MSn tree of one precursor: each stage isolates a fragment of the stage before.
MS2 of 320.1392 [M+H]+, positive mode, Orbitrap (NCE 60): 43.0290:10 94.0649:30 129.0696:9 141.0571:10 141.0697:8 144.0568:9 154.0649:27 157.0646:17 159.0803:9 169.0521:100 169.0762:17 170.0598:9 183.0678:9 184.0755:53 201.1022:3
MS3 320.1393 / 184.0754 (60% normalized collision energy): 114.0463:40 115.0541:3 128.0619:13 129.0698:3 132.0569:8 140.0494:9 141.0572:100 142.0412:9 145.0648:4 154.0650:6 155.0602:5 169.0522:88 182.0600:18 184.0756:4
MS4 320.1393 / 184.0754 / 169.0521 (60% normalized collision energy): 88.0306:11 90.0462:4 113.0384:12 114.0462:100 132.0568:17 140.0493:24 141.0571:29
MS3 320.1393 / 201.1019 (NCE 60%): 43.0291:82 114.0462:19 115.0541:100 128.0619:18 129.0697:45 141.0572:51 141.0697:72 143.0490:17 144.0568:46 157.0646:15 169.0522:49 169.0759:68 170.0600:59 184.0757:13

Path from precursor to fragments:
C19H18N3O2+, minus C7H8N2O gives C12H10NO+, minus CH3 gives C11H7NO+
C19H18N3O2+, minus C7H5NO gives C12H13N2O+
Determine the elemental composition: C19H17N3O2
Give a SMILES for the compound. c1cc2ccccc2c(C=NNC(=O)Nc2ccccc2)c1OC
